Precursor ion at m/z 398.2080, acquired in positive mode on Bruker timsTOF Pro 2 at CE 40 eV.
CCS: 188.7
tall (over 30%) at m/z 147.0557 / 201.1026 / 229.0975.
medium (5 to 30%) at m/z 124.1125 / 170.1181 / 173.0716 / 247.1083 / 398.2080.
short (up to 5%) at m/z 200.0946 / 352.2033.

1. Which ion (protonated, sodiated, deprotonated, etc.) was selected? [M+H]+
2. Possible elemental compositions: C22H33ClFNS (+0.2 ppm), C22H27N3O4 (+1.4 ppm), C23H23N7 (-1.9 ppm), C14H31N5O6S (+3.1 ppm), C19H28F5NO2 (-8.3 ppm); 71 CHNOPSFCl formulas within 10 ppm
3. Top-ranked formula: C22H27N3O4
4. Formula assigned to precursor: C22H28N3O4+
5. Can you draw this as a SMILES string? O=C(O)C1CC2CCCCC2N1C(=O)C1CCN(c2nc3ccccc3o2)CC1
6. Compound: 1-[1-(1,3-benzoxazol-2-yl)piperidine-4-carbonyl]-octahydro-1H-indole-2-carboxylic acid
